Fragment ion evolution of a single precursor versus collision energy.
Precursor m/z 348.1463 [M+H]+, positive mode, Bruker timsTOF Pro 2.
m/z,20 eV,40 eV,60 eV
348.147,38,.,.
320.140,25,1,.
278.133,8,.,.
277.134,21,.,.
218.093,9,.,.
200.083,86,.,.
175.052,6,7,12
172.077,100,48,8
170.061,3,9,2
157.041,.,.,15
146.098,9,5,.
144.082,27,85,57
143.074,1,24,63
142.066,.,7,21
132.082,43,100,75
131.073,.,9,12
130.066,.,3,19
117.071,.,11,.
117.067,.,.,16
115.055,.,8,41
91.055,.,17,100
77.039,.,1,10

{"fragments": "200.083 C11H10N3O+; 175.052 C9H7N2O2+; 157.041 C9H5N2O+; 91.055 C7H7+; 77.039 C6H5+", "formula": "C19H17N5O2", "smiles": "Cc1ccc(-n2nnc(C(=O)Nc3ccc4c(c3)C(=O)NC4)c2C)cc1"}
